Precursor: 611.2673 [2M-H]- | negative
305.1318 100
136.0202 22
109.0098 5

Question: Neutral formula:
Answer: C16H19FN2O3
Question: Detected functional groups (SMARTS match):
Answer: phenol, benzene ring, aryl fluoride
Question: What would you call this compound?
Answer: 8-fluoro-5-hydroxy-2-(2,2,5,5-tetramethyloxolan-3-yl)-1,2-dihydrophthalazin-1-one
Question: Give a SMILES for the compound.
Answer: CC1(C)CC(n2ncc3c(O)ccc(F)c3c2=O)C(C)(C)O1
Question: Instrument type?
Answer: Bruker timsTOF Pro 2
Question: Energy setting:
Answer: stepped 20/40/60 eV
Question: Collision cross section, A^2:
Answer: 262.8
